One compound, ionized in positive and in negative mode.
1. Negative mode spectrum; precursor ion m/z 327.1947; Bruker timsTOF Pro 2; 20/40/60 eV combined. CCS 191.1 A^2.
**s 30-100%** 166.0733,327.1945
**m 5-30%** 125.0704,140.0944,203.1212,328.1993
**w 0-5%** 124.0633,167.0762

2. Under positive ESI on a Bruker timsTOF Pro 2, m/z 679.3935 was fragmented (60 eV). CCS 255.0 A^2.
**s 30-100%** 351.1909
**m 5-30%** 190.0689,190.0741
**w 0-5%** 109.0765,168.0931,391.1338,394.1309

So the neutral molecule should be 328.2020 from 327.1947 as [M-H]-; 328.2021 from 679.3935 as [2M+Na]+.
Question: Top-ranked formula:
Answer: C17H24N6O
Question: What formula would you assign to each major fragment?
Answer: from the [M-H]- precursor, 166.0733 C6H8N5O-; 140.0944 C5H10N5-; 125.0704 C6H9N2O-
Question: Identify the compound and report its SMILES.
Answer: CCC1Cc2ccccc2CN1C(=O)NCc1nnc(N(C)C)[nH]1
